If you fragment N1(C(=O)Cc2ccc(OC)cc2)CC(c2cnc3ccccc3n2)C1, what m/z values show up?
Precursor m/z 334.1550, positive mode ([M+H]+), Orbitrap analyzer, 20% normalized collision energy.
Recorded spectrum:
Intense [30-100%]: 157.0761
Moderate [5-30%]: 121.0648,169.0762,186.1027,187.0868,334.1555
Faint [0-5%]: 150.0914
